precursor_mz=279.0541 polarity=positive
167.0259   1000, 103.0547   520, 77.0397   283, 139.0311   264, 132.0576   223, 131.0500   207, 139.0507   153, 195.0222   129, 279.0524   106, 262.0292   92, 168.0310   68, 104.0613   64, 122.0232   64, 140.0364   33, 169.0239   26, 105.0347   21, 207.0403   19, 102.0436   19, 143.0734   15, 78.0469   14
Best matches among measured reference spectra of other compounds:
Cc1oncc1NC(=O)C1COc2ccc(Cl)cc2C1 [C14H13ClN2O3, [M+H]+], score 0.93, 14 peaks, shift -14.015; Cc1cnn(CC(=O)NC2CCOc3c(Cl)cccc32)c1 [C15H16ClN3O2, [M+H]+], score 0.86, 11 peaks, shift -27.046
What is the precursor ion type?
[M+H]+
Computed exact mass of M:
278.0458
Identify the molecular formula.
C13H11ClN2O3
Present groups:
amide; benzene ring; aryl chloride
What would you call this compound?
6-chloro-N-(1,2-oxazol-4-yl)-3,4-dihydro-2H-1-benzopyran-3-carboxamide
SMILES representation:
O=C(Nc1cnoc1)C1COc2ccc(Cl)cc2C1
Instrument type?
Bruker timsTOF Pro 2
Energy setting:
20/40/60 eV combined
